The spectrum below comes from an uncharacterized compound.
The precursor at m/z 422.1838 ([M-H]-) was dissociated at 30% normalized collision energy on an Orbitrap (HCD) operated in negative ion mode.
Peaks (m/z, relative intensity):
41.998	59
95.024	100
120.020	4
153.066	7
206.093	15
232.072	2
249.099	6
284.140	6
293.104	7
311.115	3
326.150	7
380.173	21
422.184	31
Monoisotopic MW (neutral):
423.1907
Precursor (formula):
C22H24N5O4-
Which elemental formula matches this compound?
C22H25N5O4
Anyone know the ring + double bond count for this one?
13
Annotated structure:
CC(=O)N1CCC(NC(=O)C2CCCCN2C(=O)c2ccc(=O)[nH]n2)c2ccccc21
